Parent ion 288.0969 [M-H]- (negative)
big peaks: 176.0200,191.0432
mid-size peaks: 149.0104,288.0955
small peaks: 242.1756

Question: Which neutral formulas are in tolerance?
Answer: C14H18ClF2NO (-1.1 ppm), C12H14F3N3O2 (+1.3 ppm), C9H15F4N3O3 (-2.7 ppm), C17H17ClFN (+2.8 ppm), C15H13F2N3O (+5.2 ppm); 28 CHNOPSFCl formulas within 10 ppm
Question: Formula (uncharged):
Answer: C12H14F3N3O2
Question: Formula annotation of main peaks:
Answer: 191.0432 C7H6F3N2O-; 176.0200 C6H3F3N2O-
Question: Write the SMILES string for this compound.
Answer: COc1cc(C(F)(F)F)ncc1NC(=O)NCC1CC1
Question: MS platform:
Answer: Bruker timsTOF Pro 2
Question: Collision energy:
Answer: 20/40/60 eV combined
Question: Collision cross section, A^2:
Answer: 174.0
